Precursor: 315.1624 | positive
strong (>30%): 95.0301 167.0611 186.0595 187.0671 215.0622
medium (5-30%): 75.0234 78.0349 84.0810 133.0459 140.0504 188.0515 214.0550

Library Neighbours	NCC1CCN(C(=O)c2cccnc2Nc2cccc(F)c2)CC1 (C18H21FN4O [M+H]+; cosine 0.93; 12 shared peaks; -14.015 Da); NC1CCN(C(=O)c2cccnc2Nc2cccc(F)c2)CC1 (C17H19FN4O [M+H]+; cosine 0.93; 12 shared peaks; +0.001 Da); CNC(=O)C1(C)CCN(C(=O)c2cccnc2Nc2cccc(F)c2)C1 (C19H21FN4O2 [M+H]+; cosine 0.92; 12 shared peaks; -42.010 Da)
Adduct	[M+H]+
Formula	C17H19FN4O
Fragments	215.0622 C12H8FN2O+; 214.0550 C12H7FN2O+; 187.0671 C11H8FN2+; 186.0595 C11H7FN2+; 95.0301 C6H4F+; 84.0810 C5H10N+; 75.0234 C6H3+
Diagnostic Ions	84.0810 = tetrahydropyridinium (piperidine type)
Groups	amide; primary amine; aniline nitrogen; benzene ring; pyridine; piperidine; aryl fluoride
Smiles	NC1CCCN(C(=O)c2cccnc2Nc2cccc(F)c2)C1
Instrument	Bruker timsTOF Pro 2
Collision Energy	60 eV
